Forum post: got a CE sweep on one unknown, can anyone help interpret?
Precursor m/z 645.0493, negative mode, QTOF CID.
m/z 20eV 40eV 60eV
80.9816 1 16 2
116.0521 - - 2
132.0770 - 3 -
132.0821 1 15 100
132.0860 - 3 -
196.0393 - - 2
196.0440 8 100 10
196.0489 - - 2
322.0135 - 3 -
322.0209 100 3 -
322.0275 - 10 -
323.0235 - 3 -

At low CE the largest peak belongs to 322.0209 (C14H12NO4S2-); by high CE, 132.0821 (C9H10N-) is largest.
Question: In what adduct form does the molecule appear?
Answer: [2M-H]-
Question: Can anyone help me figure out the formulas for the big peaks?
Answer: 322.0209 C14H12NO4S2-, 196.0440 C9H10NO2S-, 132.0821 C9H10N-, 80.9816 C4HS-
Question: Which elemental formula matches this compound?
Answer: C14H13NO4S2
Question: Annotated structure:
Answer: c1(S(=O)(=O)N2c3ccccc3CC2C)cc(C(=O)O)cs1
